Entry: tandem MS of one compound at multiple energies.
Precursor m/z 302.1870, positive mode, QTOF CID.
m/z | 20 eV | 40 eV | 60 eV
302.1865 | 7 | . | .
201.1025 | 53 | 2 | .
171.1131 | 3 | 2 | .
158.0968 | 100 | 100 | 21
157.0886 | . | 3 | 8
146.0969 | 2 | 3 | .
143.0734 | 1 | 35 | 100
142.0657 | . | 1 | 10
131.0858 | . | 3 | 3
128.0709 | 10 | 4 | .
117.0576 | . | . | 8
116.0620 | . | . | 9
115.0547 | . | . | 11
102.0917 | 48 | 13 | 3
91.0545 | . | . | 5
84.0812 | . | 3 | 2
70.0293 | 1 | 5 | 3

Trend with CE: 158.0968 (C11H12N+) dominant early, 143.0734 (C10H9N+) dominant late.
adduct: [M+H]+
formula: C17H23N3O2
smiles: Cc1cccc2[nH]cc(CCNC(=O)N3CCOC(C)C3)c12
